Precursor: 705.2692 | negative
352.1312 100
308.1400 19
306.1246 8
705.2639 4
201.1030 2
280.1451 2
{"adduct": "[2M-H]-", "formula": "C19H19N3O4", "groups": "carboxylic acid, amide, benzene ring, pyridine, piperidine", "smiles": "C(=O)(c1cccc(NC(=O)c2cccnc2)c1)N1CCCCC1C(=O)O", "name": "(2S)-1-[3-(pyridine-3-amido)benzoyl]piperidine-2-carboxylic acid", "instrument": "Bruker timsTOF Pro 2", "collision_energy": "20/40/60 eV combined", "ccs": "248.9"}
